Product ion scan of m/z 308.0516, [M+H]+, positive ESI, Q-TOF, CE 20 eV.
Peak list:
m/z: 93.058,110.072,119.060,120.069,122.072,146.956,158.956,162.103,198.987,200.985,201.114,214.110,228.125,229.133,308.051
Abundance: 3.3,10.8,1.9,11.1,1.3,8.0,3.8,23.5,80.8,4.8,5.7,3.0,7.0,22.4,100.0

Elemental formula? C12H14BrN5. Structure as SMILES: c1nc(NCC2(n3cc(Br)cn3)CC2)ncc1C.
